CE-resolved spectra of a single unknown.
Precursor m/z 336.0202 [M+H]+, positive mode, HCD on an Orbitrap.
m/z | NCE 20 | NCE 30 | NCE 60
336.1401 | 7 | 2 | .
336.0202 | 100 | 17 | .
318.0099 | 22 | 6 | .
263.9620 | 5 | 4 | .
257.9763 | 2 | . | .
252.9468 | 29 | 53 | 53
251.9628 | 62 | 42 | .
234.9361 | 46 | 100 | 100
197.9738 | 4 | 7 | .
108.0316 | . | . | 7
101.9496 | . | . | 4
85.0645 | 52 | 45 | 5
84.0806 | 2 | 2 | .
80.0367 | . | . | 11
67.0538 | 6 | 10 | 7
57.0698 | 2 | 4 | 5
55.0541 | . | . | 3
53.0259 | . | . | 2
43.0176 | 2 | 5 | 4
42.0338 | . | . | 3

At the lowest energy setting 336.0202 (C10H15IN3O2+) is the base peak; at the highest, 234.9361 (C5H4IN2O+) is.
- Peak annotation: 318.0099 C10H13IN3O+, 251.9628 C5H7IN3O+, 234.9361 C5H4IN2O+, 85.0645 C5H9O+, 80.0367 C4H4N2+, 67.0538 C5H7+
- Which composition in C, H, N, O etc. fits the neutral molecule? C10H14IN3O2
- Structure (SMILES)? Cn1cc(I)c(C(=O)NCC2CCCO2)n1
